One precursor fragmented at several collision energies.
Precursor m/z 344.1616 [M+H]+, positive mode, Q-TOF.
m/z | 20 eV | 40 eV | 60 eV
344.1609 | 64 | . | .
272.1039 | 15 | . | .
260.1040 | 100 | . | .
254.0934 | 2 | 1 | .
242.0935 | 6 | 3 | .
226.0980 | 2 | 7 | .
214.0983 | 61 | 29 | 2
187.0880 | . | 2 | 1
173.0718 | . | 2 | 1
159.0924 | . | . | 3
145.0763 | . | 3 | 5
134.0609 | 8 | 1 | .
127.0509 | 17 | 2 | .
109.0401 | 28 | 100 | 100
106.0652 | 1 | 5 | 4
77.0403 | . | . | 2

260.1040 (C13H14N3O3+) rules the low-energy spectrum, and 109.0401 (C5H5N2O+) rules the high-energy one.
For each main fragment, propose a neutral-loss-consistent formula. 272.1039 C14H14N3O3+; 260.1040 C13H14N3O3+; 214.0983 C12H12N3O+; 109.0401 C5H5N2O+
Predicted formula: C18H21N3O4
Structure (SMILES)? O1CCC(n2nc(C)cc2C(=O)Nc2cccc(CC(=O)O)c2)CC1
